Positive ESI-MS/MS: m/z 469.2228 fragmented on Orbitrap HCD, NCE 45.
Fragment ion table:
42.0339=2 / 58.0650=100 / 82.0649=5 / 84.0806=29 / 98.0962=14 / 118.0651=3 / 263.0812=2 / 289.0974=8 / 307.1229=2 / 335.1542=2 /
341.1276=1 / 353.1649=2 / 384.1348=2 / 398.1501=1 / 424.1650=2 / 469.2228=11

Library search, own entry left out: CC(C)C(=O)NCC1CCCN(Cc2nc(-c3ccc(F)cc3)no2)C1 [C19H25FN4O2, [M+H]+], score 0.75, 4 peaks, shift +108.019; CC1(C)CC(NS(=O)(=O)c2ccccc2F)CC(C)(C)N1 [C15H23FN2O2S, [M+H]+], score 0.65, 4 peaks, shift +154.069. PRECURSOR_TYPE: [M+H]+. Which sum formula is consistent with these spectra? C28H28N4O3. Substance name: Ruboxistaurin. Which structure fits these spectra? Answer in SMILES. CN(C)CC1CCn2cc(c3ccccc32)C2=C(C(=O)NC2=O)c2cn(c3ccccc23)CCO1.
